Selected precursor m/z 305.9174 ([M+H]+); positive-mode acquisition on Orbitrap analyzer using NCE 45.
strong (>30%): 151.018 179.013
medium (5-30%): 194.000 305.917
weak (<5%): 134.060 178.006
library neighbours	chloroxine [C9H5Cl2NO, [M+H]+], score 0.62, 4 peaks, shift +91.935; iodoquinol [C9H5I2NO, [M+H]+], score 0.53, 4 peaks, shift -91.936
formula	C9H5ClINO
name	clioquinol
smiles	Oc1c(I)cc(Cl)c2cccnc12
